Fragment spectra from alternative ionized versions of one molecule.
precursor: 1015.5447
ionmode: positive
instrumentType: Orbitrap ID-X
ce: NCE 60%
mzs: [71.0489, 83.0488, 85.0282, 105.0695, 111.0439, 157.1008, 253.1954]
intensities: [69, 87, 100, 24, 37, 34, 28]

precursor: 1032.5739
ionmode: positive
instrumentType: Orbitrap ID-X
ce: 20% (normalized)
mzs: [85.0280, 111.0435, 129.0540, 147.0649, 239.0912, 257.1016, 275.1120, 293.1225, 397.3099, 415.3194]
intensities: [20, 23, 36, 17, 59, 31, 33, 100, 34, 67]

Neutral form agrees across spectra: 1014.5374 from 1015.5447 as [M+H]+; 1014.5401 from 1032.5739 as [M+NH4]+.
{"formula": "C51H82O20", "fragments": "from the [M+NH4]+ precursor, 415.3194 C27H43O3+; 397.3099 C27H41O2+; 293.1225 C12H21O8+; 275.1120 C12H19O7+; 129.0540 C6H9O3+", "smiles": "CC1CCC2(OC1)OC1CC3C4CC=C5CC(OC6OC(CO)C(OC7OC(C)C(OC8OC(C)C(O)C(O)C8O)C(O)C7O)C(O)C6OC6OC(C)C(O)C(O)C6O)CCC5(C)C4CCC3(C)C1C2C", "name": "Formosanin C", "reported_from": "Paris polyphylla, Trachycarpus wagnerianus, Trachycarpus fortunei, among others"}
